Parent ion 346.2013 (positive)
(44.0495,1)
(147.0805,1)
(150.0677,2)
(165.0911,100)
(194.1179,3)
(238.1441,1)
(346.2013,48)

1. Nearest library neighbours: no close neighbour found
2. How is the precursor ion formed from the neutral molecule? [M+H]+
3. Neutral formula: C20H27NO4
4. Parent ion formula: C20H28NO4+
5. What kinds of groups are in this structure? alcohol, methoxy, secondary amine, benzene ring
6. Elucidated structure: O(C)c1cc(CCNCC(O)COc2cccc(C)c2)ccc1OC
7. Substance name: Bevantolol
8. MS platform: Orbitrap ID-X
9. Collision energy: 20% (normalized)
